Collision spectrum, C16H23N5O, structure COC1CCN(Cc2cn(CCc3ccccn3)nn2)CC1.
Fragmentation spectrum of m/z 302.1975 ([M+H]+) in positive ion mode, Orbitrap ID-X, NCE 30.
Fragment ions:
large, >30% at m/z 106.0649,128.1068,181.1335.
medium, 5-30% at m/z 94.0649,118.0649,120.0806,142.1225,149.1072,152.1069,159.0916,274.1916,302.1978.
small, <5% at m/z 58.0650,70.0650,119.0728.
